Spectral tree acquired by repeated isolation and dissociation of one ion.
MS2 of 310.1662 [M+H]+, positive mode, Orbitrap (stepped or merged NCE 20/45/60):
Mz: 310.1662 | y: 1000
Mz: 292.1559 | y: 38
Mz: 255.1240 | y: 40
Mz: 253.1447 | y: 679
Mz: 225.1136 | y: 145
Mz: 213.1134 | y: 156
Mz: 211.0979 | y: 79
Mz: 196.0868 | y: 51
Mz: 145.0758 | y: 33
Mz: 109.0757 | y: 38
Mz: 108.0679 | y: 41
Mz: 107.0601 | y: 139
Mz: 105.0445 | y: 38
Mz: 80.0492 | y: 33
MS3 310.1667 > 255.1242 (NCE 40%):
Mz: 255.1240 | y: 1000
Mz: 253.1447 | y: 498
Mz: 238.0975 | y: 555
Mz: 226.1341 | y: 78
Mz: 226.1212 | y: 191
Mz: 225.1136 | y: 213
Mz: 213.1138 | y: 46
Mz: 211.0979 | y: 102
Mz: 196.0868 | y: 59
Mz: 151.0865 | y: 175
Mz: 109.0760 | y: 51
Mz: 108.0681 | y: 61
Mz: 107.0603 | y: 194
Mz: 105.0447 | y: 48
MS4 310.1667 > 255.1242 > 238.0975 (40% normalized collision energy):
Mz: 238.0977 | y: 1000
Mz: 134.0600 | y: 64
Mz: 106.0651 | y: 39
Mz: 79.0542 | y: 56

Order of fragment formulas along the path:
C17H20N5O+ -(C3H5N)-> C14H15N4O+ -(H3N)-> C14H12N3O+
1. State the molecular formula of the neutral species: C17H19N5O
2. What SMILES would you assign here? CC1=NOC(CNc2nc(-c3cccnc3)nc3c2CCC3)C1
